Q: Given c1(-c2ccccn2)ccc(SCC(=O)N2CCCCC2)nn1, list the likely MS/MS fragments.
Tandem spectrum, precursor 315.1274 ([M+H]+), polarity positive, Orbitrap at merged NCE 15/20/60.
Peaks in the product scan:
mass/charge	230.0383	202.0432	175.0323	173.0293	141.0570	130.0648	117.0570	84.0804
abundance	100	37	8	6	3	14	7	3
